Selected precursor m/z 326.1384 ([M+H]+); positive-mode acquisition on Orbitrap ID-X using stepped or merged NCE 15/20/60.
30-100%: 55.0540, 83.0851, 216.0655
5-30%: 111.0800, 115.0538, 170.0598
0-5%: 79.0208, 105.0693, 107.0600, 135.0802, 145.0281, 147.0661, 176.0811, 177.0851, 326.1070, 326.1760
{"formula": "C19H19NO4", "smiles": "c1(-c2cc(COC(=O)C3CCCCC3)no2)cc2ccccc2o1"}
